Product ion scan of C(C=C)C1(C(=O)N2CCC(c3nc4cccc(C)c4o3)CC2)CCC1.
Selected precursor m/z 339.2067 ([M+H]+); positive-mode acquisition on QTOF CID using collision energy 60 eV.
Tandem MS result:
[65.038, 18] C5H5+
[67.054, 100] C5H7+
[77.038, 30] C6H5+
[79.054, 15] C6H7+
[80.062, 11] C6H8+
[91.055, 20] C7H7+
[93.070, 43] C7H9+
[94.065, 4] C6H8N+
[95.086, 77] C7H11+
[146.061, 2] C9H8NO+
[160.076, 3] C10H10NO+
